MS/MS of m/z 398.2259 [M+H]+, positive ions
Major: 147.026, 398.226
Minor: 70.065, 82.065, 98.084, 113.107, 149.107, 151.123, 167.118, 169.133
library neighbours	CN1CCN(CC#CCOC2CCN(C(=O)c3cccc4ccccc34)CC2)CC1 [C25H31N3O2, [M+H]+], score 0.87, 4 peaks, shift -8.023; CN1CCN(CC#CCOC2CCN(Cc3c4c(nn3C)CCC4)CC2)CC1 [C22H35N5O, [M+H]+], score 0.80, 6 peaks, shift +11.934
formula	C23H31N3OS
fragments	169.133 C9H17N2O+, 149.107 C9H13N2+, 147.026 C9H7S+
smiles	CN1CCN(CC#CCOC2CCN(Cc3csc4ccccc34)CC2)CC1
instrument	Orbitrap ID-X
collision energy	merged NCE 20/30/60
